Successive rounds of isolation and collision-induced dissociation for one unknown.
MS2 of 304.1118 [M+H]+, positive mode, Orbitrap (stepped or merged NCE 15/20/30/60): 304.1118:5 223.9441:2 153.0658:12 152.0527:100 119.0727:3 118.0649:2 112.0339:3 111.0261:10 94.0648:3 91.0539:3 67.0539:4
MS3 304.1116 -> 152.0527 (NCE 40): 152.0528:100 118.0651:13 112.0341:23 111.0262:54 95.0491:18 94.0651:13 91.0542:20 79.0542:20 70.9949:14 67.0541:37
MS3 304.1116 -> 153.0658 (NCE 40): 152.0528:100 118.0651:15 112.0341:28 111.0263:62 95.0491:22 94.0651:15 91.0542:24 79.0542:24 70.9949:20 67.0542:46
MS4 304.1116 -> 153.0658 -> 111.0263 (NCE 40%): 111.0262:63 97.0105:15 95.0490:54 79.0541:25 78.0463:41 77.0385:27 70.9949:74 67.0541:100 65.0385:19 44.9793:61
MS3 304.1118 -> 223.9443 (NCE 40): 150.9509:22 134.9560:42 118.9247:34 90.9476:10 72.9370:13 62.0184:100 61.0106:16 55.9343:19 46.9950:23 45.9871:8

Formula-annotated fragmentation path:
C15H18N3O2S+ -(C7H8N2O2)-> C8H10NS+
C15H18N3O2S+ -(C8H9NS)-> C7H9N2O2+
1. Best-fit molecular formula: C15H17N3O2S
2. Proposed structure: [nH]1cccc(C(=O)N(C)Cc2nc3c(s2)CCCC3)c1=O
